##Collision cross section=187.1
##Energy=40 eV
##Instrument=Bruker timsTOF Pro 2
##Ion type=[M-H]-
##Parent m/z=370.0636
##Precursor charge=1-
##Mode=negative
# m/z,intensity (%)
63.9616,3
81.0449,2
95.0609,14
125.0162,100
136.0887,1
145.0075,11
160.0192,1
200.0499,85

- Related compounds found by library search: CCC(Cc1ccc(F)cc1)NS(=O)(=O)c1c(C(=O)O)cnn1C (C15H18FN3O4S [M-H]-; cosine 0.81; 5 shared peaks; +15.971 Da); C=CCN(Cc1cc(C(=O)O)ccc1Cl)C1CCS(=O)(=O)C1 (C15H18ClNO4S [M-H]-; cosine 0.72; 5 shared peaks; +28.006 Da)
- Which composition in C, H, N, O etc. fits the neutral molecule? C15H18ClN3O4S
- RDBE: 8
- Structure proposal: n1(C)ncc(C(=O)O)c1S(=O)(=O)NC(C)(C)Cc1ccccc1Cl
